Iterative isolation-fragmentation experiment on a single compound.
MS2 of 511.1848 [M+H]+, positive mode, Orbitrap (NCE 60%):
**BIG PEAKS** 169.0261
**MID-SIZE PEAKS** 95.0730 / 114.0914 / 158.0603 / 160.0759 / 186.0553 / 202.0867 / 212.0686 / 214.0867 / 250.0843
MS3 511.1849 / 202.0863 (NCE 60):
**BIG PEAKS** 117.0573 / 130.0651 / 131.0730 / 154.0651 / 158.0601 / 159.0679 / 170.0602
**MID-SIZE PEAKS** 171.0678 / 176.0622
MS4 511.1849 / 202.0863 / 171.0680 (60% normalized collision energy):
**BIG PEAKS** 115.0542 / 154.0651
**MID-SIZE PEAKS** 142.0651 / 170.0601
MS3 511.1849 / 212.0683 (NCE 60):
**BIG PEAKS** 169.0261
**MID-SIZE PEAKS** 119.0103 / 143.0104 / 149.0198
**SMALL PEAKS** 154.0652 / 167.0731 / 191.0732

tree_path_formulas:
C28H26F3N2O4+, minus C16H14F3NO2 gives C12H12NO2+, minus CH3O gives C11H9NO+
C28H26F3N2O4+, minus C17H17NO4 gives C11H9F3N+
Q: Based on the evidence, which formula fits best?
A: C28H25F3N2O4
Q: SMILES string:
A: COc1ccc2nccc(C(=O)CCC3CCN(CC#Cc4cc(F)cc(F)c4F)CC3C(=O)O)c2c1
